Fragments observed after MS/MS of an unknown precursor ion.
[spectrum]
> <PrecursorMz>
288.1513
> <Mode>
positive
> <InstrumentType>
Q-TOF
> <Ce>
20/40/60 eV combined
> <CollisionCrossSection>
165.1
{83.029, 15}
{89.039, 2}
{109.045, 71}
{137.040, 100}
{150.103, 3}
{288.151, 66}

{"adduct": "[M+H]+", "fragments": "150.103 C8H12N3+, 137.040 C8H6FO+, 109.045 C7H6F+", "diagnostic_ions": "109.045 = fluorobenzyl", "formula": "C16H18FN3O", "groups": "amide, benzene ring, piperidine, pyrazole, aryl fluoride", "name": "1-(3-fluoro-4-methylbenzoyl)-3-(1H-pyrazol-5-yl)piperidine", "smiles": "Cc1ccc(C(=O)N2CCCC(c3ccn[nH]3)C2)cc1F"}
